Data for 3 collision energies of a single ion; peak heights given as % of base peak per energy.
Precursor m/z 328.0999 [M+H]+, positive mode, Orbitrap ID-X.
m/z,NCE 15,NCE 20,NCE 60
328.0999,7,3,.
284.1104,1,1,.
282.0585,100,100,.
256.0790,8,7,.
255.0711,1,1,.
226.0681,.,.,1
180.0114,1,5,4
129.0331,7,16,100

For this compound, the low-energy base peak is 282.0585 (C16H12NO2S+) and the high-energy base peak is 129.0331 (C9H5O+).
FRAGMENTS: 282.0585 C16H12NO2S+; 129.0331 C9H5O+
FORMULA: C18H17NO3S
SMILES: CCOC(=O)c1c(NC(=O)C#Cc2ccccc2)sc(C)c1C
